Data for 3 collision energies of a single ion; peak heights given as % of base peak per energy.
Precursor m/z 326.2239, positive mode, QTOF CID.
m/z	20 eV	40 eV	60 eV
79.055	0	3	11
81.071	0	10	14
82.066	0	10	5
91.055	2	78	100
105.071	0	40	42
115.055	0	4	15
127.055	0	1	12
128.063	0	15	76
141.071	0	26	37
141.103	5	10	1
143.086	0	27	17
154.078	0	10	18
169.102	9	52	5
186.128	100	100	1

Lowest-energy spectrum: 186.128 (C13H16N+) on top. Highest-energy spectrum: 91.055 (C7H7+) on top.
Adduct: [M+H]+
Formula: C20H27N3O
Smiles: NCC1CCC(NC(=O)N2C3C=C(c4ccccc4)CC2CC3)C1
Name: N-[3-(aminomethyl)cyclopentyl]-3-phenyl-8-azabicyclo[3.2.1]oct-2-ene-8-carboxamide
